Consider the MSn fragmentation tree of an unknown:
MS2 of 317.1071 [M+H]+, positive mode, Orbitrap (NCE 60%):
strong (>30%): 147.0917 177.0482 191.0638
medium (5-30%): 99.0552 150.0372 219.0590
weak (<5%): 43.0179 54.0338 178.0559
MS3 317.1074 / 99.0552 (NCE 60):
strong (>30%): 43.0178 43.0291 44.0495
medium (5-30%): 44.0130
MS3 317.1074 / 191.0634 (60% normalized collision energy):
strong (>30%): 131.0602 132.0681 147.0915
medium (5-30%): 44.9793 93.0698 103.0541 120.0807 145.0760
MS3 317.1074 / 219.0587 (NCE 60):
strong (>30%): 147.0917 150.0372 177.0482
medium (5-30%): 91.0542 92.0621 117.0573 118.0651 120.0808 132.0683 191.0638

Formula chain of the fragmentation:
C15H17N4O2S+, minus C11H10N2OS gives C4H7N2O+
C15H17N4O2S+, minus C5H6N2O2 gives C10H11N2S+
C15H17N4O2S+, minus C4H6N2O gives C11H11N2OS+
1. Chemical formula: C15H16N4O2S
2. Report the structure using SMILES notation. Cc1cc(NC(=O)CSc2nc3cc(C)c(C)cc3[nH]2)no1
